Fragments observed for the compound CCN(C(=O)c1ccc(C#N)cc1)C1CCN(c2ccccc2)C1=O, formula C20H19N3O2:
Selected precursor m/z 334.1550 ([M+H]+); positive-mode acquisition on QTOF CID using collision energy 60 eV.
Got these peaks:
Mass | 74.016 | 75.024 | 76.019 | 77.040 | 102.035 | 106.066 | 120.046
Relative intensity | 2 | 6 | 2 | 3 | 100 | 14 | 3
